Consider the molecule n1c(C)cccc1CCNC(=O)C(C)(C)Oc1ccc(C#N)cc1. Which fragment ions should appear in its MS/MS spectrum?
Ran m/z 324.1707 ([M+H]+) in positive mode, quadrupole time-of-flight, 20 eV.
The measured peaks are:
120.081 (19, C8H10N+), 135.092 (2, C8H11N2+), 147.092 (3, C9H11N2+), 177.139 (17, C11H17N2+), 205.134 (4, C12H17N2O+), 206.142 (68, C12H18N2O+), 324.172 (100, C19H22N3O2+)
